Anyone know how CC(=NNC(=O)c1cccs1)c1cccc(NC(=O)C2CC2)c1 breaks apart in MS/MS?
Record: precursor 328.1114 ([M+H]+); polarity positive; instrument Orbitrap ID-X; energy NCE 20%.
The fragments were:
69.0333: 8 C4H5O+, 110.9898: 77 C5H3OS+, 125.0166: 15 C5H5N2S+, 176.0818: 8 C9H10N3O+, 201.1021: 45 C12H13N2O+, 244.1083: 2 C13H14N3O2+, 260.0851: 14 C13H14N3OS+, 310.1009: 3 C17H16N3OS+, 328.1111: 100 C17H18N3O2S+
